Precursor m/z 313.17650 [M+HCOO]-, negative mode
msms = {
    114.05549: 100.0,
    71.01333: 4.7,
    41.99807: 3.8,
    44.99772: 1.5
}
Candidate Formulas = C12H26F2N2S (-0.7 ppm), C14H24N2O3 (-1.5 ppm), C8H25N6O2P (+2.4 ppm), C7H21FN8O2 (+4.3 ppm); 6 CHNOPSFCl formulas within 5 ppm
Formula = C14H24N2O3
Fragments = 114.05549 C5H8NO2-; 71.01333 C3H3O2-; 41.99807 CNO-
Diagnostic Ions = 41.99807 = cyanate
Groups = carboxylic acid; urea
Smiles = CC(NC(=O)NC1CC(C(=O)O)C1)C1CCCCC1
Instrument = Orbitrap ID-X
Collision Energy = 60% (normalized)
